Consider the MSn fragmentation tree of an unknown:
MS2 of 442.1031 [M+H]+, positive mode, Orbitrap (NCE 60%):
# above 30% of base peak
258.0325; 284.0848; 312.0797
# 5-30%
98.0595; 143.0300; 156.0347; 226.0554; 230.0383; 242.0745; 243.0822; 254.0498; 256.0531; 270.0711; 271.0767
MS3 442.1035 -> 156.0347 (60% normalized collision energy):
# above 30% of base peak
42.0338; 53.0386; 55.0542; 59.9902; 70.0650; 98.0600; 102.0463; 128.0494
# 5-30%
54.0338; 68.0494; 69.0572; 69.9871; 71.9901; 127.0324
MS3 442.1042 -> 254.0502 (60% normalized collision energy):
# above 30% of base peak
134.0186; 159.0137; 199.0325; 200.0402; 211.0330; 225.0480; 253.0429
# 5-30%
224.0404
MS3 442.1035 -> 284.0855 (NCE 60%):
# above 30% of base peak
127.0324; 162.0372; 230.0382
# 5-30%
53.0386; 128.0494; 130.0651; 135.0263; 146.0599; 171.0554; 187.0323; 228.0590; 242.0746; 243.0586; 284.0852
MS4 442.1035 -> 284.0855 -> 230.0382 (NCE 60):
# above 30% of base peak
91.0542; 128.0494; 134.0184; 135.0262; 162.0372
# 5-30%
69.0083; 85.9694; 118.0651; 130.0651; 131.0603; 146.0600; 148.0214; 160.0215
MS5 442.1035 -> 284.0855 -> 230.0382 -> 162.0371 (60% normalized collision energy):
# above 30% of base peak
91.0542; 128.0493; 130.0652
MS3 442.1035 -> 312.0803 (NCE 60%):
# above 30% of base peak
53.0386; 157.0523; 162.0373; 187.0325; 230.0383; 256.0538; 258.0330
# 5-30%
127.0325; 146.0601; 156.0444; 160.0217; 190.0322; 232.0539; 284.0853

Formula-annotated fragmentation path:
C22H18F2N3O3S+ -(C7H4F2O2)-> C15H14N3OS+ -(C4H6)-> C11H8N3OS+
C22H18F2N3O3S+ -(C6H4F2O)-> C16H14N3O2S+
Q: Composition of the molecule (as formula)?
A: C22H17F2N3O3S
Q: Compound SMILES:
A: Cc1nc2scc(-c3cccc(NC(=O)COc4ccc(F)cc4F)c3)n2c(=O)c1C
